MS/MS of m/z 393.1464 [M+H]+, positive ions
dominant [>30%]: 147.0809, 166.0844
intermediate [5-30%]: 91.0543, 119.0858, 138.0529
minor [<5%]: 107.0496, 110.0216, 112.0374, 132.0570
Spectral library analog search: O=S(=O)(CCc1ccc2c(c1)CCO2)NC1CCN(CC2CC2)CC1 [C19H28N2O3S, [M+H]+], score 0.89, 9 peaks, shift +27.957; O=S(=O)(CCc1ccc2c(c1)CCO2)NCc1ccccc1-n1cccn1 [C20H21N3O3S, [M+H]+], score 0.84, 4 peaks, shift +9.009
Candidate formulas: C15H28F3O4PS (-1.7 ppm), C17H23F3N2O3S (+2.5 ppm), C18H26ClFO6 (-2.7 ppm), C14H27F2O8P (-5.2 ppm), C12H24N8O3S2 (-5.5 ppm); 145 CHNOPSFCl formulas within 10 ppm
So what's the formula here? C17H23F3N2O3S
Give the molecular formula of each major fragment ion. 166.0844 C7H11F3N+; 147.0809 C10H11O+; 119.0858 C9H11+
Which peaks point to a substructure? 107.0496 = hydroxybenzyl; 91.0543 = benzyl/tropylium
Give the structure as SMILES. O=S(=O)(CCc1ccc2c(c1)CCO2)NC1CCN(CC(F)(F)F)CC1
Which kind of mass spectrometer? Bruker timsTOF Pro 2
CE: 40 eV
CCS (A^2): 181.5
